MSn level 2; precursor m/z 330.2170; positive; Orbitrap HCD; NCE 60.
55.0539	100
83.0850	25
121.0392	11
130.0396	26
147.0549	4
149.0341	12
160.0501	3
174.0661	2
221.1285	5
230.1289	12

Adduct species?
[M+H]+
Formula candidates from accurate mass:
C19H27N3O2 (-1.8 ppm), C14H27F4N3O (+2.1 ppm), C10H29FN7O2P (-2.2 ppm), C12H27N9S (-3.9 ppm); 10 CHNOPSFCl formulas within 5 ppm
Composition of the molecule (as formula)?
C19H27N3O2
Which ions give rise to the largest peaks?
130.0396 C7H4N3+, 83.0850 C6H11+, 55.0539 C4H7+
Enter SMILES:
CC(C)CC1COC(c2cccc(C3=NC(CC(C)C)CO3)n2)=N1
Proper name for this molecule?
2,6-Bis((R)-4-isobutyl-4,5-dihydrooxazol-2-yl)pyridine
